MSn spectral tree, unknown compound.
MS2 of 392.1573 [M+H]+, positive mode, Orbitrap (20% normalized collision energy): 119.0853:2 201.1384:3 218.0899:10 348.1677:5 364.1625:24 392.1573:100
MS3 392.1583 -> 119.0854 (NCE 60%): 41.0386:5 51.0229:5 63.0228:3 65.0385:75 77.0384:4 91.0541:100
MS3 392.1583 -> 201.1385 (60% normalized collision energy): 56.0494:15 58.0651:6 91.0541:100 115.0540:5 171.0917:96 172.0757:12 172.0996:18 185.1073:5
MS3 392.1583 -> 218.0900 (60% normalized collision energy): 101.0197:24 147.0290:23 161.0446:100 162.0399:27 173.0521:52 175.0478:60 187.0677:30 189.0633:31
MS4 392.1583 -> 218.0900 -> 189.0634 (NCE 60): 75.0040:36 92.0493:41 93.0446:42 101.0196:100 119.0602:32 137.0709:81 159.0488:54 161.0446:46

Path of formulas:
C20H21F3N3O2+ -(C11H10F3N3O2)-> C9H11+
C20H21F3N3O2+ -(C7H4F3NO2)-> C13H17N2+
C20H21F3N3O2+ -(C11H10O2)-> C9H11F3N3+ -(CH3N)-> C8H8F3N2+
formula	C20H20F3N3O2
smiles	CCC(C(=O)N1CCN(c2ccnc(C(F)(F)F)c2)C(=O)C1)c1ccccc1
